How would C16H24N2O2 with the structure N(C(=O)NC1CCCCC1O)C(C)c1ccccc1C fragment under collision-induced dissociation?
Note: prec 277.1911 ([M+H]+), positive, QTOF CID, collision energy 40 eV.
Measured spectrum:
{119.086, 100}
{117.071, 17}
{116.108, 9}
{115.055, 3}
{104.062, 4}
{103.055, 5}
{98.097, 65}
{93.070, 2}
{91.055, 22}
{81.071, 30}
{79.055, 6}
{77.040, 4}
